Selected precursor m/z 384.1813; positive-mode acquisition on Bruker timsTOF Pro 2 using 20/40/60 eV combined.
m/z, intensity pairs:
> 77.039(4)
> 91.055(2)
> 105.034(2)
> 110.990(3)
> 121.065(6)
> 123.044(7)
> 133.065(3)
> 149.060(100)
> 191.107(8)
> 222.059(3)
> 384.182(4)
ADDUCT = [M+H]+
FORMULA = C22H25NO5
FRAGMENTS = 191.107 C12H15O2+, 149.060 C9H9O2+, 133.065 C9H9O+, 123.044 C7H7O2+, 121.065 C8H9O+, 77.039 C6H5+
DIAGNOSTIC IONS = 91.055 = benzyl/tropylium, 77.039 = phenyl
RDBE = 11
GROUPS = amide; methoxy; benzene ring
SMILES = COc1ccc(C2(C(=O)NCc3ccc4c(c3)OCCO4)CCOCC2)cc1
